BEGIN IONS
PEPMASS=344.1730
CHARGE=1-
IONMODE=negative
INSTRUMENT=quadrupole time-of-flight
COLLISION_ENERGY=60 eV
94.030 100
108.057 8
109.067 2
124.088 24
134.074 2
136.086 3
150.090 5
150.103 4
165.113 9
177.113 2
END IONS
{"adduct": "[M-H]-", "formula": "C17H23N5O3", "precursor_ion": "C17H22N5O3-", "fragments": "165.113 C8H13N4-; 150.103 C8H12N3-; 124.088 C6H10N3-; 108.057 C5H6N3-; 94.030 C5H4NO-", "groups": "amide, pyridine, morpholine", "smiles": "CC(C)c1n[nH]c(C2CN(C(=O)CCn3ccccc3=O)CCO2)n1"}
